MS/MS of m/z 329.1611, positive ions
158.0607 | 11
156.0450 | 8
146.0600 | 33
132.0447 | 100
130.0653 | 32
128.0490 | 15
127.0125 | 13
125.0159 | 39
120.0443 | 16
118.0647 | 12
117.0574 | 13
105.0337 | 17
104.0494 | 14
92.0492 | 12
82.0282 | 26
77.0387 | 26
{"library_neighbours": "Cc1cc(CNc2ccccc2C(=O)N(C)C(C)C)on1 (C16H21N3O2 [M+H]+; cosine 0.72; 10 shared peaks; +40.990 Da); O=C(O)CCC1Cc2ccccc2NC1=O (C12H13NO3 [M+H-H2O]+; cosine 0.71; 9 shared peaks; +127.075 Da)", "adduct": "[M+H]+", "formula": "C17H20N4O3", "precursor_ion": "C17H21N4O3+", "smiles": "C1CC1NC(=O)c1ccccc1NCc1cc(=O)n(C)c(=O)n1C", "instrument": "Bruker timsTOF Pro 2", "collision_energy": "60 eV", "ccs": "176.6"}
